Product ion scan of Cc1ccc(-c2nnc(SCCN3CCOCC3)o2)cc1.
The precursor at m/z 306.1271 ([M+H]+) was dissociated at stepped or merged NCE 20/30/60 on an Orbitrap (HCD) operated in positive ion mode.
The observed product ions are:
42.0337 <0.043>(C2H4N+)  58.9947 <0.022>(C2H3S+)  70.0648 <0.160>(C4H8N+)  84.0804 <0.057>(C5H10N+)  102.0004 <0.036>  114.0909 <1.000>(C6H12NO+)  306.1271 <0.096>(C15H20N3O2S+)
